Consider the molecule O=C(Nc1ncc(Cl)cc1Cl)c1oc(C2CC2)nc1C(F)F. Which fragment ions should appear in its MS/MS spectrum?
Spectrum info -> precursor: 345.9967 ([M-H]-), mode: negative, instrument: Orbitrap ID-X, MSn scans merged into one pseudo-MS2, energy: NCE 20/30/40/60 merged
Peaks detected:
30-100%: 50.003, 70.994, 90.035, 138.036, 158.042, 186.947, 345.996 | 5-30%: 42.999, 64.019, 65.998, 91.000, 110.005, 112.020, 118.030, 136.020 | 0-5%: 65.003, 89.998, 92.014, 110.041, 202.031
